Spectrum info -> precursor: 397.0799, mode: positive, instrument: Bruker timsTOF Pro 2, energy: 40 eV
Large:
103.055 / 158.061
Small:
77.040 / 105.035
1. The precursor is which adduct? [M+H]+
2. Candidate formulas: C19H16N4O2S2 (+2.9 ppm), C12H18F5N2O3PS (+7.7 ppm), C17H16O11 (+8.5 ppm); 224 CHNOPSFCl formulas within 10 ppm
3. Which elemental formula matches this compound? C19H16N4O2S2
4. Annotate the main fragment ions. 158.061 C10H8NO+; 105.035 C7H5O+
5. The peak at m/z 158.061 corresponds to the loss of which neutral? C9H9N3OS2
6. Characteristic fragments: 77.040 = phenyl
7. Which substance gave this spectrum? N-(3-methoxyphenyl)-5-{[(5-phenyl-1,3-oxazol-2-yl)methyl]sulfanyl}-1,3,4-thiadiazol-2-amine
8. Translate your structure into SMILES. COc1cccc(Nc2nnc(SCc3ncc(-c4ccccc4)o3)s2)c1
